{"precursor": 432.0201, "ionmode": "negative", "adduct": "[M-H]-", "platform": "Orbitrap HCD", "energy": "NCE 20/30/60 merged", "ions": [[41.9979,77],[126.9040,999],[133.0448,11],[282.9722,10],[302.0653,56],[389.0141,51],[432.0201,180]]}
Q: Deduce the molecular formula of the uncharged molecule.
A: C18H16IN3O2
Q: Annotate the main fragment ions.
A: 389.0141 C17H14IN2O-; 126.9040 I-; 41.9979 CNO-
Q: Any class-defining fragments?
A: 126.9040 = iodide, 41.9979 = cyanate
Q: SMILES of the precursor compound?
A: COc1cccc(Nc2c(C(N)=O)cnc3c(C)cc(I)cc23)c1
Q: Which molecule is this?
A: 6-iodo-4-(3-methoxyphenylamino)-8-methylquinoline-3-carboxamide
